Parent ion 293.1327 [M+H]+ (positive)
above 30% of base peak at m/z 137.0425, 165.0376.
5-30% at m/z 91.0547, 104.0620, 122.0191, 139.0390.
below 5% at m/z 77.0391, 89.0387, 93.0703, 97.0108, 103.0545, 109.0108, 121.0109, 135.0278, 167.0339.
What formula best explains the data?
C15H20N2O2S
Which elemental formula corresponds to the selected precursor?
C15H21N2O2S+
Can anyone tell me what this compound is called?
1-{4-[2-methyl-5-(methylsulfanyl)benzoyl]piperazin-1-yl}ethan-1-one
Any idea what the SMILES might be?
CSc1ccc(C)c(C(=O)N2CCN(C(C)=O)CC2)c1
Instrument:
Bruker timsTOF Pro 2
CE:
40 eV
Collision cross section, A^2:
171.4
